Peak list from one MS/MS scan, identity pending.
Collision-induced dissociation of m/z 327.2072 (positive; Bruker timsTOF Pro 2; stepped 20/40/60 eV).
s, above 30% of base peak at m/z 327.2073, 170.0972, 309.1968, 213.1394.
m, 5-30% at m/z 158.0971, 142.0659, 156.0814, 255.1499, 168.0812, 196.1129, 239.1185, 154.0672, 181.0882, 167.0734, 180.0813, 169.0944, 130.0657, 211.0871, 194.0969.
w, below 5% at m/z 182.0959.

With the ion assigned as [M+H]+, the free molecule has mass 327.2072 - 1.0073 = 326.1999.
Candidate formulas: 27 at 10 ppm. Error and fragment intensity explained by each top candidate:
C11H28FN6O2P +1.2 ppm, 91%
C20H26N2O2 +1.5 ppm, 95%
C16H22N8 +9.8 ppm, 83%
Best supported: C20H26N2O2, mass error +1.5 ppm, RDBE 9.
Candidate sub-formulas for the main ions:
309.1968 C20H25N2O+, loss of water (H2O)
255.1499 C16H19N2O+, loss of C4H8O
213.1394 C14H17N2+, loss of C6H10O2
170.0972 C12H12N+, loss of C8H15NO2
158.0971 C11H12N+, loss of C9H15NO2
156.0814 C11H10N+, loss of C9H17NO2
142.0659 C10H8N+, loss of C10H19NO2
Answer: C20H26N2O2, N1(C(=O)CC(O)C(C)C)CCC(c2cccc3cnccc23)CC1
